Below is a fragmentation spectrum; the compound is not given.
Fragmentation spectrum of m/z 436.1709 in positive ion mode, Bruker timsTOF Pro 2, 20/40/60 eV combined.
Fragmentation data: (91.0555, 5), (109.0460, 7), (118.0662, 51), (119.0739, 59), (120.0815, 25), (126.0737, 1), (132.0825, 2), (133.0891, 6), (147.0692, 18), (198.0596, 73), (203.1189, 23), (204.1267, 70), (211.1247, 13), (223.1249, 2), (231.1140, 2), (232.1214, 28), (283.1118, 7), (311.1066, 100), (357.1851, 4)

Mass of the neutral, [M+H]+ basis: 436.1709 - 1.0073 = 435.1636 Da
At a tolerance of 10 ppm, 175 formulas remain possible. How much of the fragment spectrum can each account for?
C20H24F2N5O2P +0.1 ppm, 100%
C14H26FN9O2S2 +0.3 ppm, 100%
C16H21F4N7O3 -1.3 ppm, 100%
C21H26FN3O4S +1.9 ppm, 99%
Tied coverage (C21H26FN3O4S / C16H21F4N7O3). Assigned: C21H26FN3O4S | +1.9 ppm | RDBE 10
Reading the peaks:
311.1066 C14H19N2O4S+, loss of C7H8FN
211.1247 C11H16FN2O+, loss of C10H11NO3S
109.0460 C7H6F+, loss of C14H21N3O4S; fluorobenzyl
Identified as 2-{N-ethyl-2-[N-(2-methylphenyl)methanesulfonamido]acetamido}-N-[(4-fluorophenyl)methyl]acetamide (C21H26FN3O4S); SMILES: CCN(CC(=O)NCc1ccc(F)cc1)C(=O)CN(c1ccccc1C)S(C)(=O)=O
